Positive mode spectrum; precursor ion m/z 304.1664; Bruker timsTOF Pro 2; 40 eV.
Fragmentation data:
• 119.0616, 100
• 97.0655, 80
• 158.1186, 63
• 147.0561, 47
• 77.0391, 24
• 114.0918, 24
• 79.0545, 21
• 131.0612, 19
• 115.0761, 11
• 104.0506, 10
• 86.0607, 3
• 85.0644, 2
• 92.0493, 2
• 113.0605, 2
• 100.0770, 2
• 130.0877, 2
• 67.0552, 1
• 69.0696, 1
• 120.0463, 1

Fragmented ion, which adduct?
[M+H]+
Assign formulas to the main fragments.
158.1186 C8H16NO2+; 147.0561 C8H7N2O+; 131.0612 C8H7N2+; 119.0616 C7H7N2+; 114.0918 C6H12NO+; 97.0655 C6H9O+; 79.0545 C6H7+; 77.0391 C6H5+
Which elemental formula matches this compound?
C16H21N3O3
RDBE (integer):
8
Best-matching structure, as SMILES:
c1(CN(C)C2(CO)CCOCC2)nc(-c2ccccc2)no1
